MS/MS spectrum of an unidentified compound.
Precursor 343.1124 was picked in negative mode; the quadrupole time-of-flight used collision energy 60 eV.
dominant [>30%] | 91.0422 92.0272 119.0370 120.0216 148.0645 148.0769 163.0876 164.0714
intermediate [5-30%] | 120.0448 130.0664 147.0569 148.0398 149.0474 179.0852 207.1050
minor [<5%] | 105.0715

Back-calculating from [M-H]-, 343.1124 + 1.0073 yields a neutral mass of 344.1197 Da.
Elemental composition C18H20N2O3S (+0.6 ppm, RDBE 10), picked from 79 formulas within 10 ppm.
Fragment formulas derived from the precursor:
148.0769 C9H10NO-, loss of C9H9NO2S
130.0664 C9H8N-, loss of C9H11NO3S
105.0715 C8H9-, loss of C10H10N2O3S
Rough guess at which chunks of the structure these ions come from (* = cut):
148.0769 *c1ccc(C(=O)N(C)C)cc1
130.0664 *NCC1Cc2ccccc21
105.0715 *C1Cc2ccccc21
The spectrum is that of 4-[({bicyclo[4.2.0]octa-1,3,5-trien-7-yl}methyl)sulfamoyl]-N,N-dimethylbenzamide, C18H20N2O3S, SMILES C1c2ccccc2C1CNS(=O)(=O)c1ccc(C(=O)N(C)C)cc1.
